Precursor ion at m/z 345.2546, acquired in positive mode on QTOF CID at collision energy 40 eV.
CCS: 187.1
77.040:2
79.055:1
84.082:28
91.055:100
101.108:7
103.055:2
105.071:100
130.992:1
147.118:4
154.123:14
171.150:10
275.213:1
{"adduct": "[M+H]+", "neutral_mass": "344.2464", "formula": "C21H32N2O2", "diagnostic_ions": "91.055 = benzyl/tropylium, 84.082 = tetrahydropyridinium (piperidine type)", "smiles": "CCC(C)C(C(=O)NC1CCN(C(=O)C(C)C)CC1)c1ccccc1"}
